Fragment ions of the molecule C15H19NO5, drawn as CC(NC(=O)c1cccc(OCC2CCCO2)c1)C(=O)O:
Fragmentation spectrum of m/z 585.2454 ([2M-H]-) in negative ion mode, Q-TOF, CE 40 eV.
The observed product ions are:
177.092:3[C11H13O2-] 248.129:14[C14H18NO3-] 292.119:100[C15H18NO5-]
